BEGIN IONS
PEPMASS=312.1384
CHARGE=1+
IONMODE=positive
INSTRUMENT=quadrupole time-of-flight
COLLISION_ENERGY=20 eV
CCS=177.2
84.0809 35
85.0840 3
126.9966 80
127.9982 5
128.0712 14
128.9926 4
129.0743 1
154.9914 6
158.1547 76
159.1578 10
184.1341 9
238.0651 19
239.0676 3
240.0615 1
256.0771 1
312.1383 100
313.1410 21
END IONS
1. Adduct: [M+H]+
2. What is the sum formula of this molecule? C14H21N3O3S
3. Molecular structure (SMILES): c1(NC(=O)C(=O)N2CCC(OCC(C)C)CC2)nccs1
